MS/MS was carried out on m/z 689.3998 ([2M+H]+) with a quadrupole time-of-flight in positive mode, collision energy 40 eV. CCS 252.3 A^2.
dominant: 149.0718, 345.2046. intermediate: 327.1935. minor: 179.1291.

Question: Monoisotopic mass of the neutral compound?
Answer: 344.1961
Question: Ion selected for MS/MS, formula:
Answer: C34H49N12O4+
Question: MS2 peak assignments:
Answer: 345.2046 C17H25N6O2+, 327.1935 C17H23N6O+, 149.0718 C8H9N2O+
Question: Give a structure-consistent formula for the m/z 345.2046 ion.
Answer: C17H25N6O2+
Question: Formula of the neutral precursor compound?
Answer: C17H24N6O2
Question: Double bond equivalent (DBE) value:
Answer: 9
Question: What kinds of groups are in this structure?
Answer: amide, alcohol, pyridine
Question: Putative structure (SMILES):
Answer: CN(C)c1ccc(C(=O)NCC2CC(c3nncn3C)CC2O)cn1
